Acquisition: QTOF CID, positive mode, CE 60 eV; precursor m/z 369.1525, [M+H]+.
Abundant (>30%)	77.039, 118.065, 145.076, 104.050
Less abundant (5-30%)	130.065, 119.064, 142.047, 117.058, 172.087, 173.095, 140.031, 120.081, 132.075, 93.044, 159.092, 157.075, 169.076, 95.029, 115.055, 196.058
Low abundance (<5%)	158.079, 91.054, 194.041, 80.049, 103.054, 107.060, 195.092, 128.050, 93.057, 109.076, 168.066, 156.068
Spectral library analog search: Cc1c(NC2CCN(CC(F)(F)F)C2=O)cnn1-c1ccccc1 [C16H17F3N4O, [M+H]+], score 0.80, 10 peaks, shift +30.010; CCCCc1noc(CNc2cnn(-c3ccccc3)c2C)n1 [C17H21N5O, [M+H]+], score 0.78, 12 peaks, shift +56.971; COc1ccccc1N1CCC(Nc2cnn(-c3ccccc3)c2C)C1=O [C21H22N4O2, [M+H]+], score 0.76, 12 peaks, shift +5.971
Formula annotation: C20H18F2N4O
Are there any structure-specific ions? 77.039 = phenyl
Structural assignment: Cc1c(NC2CCN(c3c(F)cccc3F)C2=O)cnn1-c1ccccc1
